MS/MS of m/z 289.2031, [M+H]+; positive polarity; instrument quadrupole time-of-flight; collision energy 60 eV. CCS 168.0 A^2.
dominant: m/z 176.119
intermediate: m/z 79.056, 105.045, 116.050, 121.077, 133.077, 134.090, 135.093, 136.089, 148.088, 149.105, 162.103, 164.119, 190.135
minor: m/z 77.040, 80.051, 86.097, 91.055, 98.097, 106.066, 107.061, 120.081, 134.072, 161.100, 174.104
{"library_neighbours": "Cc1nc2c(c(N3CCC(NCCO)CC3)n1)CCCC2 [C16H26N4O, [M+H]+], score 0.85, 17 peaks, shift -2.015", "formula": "C16H24N4O", "fragments": "176.119 C10H14N3+; 164.119 C9H14N3+; 162.103 C9H12N3+; 148.088 C8H10N3+; 135.093 C8H11N2+; 133.077 C8H9N2+; 121.077 C7H9N2+; 105.045 C6H5N2+", "smiles": "CCCN1CCCN(c2ncc3c(n2)CCCC3)CC1=O"}
